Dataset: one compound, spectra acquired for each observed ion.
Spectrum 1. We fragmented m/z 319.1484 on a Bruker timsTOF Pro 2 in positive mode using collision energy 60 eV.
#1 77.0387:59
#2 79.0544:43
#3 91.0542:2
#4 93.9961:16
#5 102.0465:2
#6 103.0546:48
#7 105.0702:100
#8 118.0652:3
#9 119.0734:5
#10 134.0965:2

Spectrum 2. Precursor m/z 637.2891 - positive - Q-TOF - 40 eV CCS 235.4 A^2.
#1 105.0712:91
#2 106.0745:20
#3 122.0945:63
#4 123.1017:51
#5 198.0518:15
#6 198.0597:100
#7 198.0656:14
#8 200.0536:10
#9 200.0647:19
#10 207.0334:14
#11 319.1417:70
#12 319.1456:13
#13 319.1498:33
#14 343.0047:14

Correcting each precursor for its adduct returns 318.1411 from 319.1484 as [M+H]+, 318.1409 from 637.2891 as [2M+H]+.
formula: C17H22N2O2S
fragments: from the [2M+H]+ precursor, 198.0597 C9H12NO2S+, 122.0945 C8H12N+, 105.0712 C8H9+
smiles: CNS(=O)(=O)c1cccc(C(C)NCc2cccc(C)c2)c1
